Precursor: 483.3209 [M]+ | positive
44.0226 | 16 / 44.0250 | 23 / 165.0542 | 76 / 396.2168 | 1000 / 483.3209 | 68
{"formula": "C29H43N2O4+", "fragments": "396.2168 C24H30NO4+", "class": "Benzenoids > Benzene and substituted derivatives > Anilides", "smiles": "CCCCCCCCOc1ccccc1C(=O)Nc1ccc(C(=O)OCC[N+](C)(CC)CC)cc1", "name": "Otilonium", "instrument": "Orbitrap ID-X", "collision_energy": "NCE 30"}
